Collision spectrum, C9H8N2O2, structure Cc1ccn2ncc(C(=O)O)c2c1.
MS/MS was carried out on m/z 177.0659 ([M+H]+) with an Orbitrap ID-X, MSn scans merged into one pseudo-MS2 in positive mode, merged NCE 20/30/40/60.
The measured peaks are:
65.0385:18.7 / 77.0385:14.9 / 79.0541:14.7
86.0034:16.1 / 95.0490:26.4 / 104.0494:19.7
110.0599:31.8 / 133.0758:69.1 / 159.0552:54.8
160.0391:13.0 / 177.0657:100.0
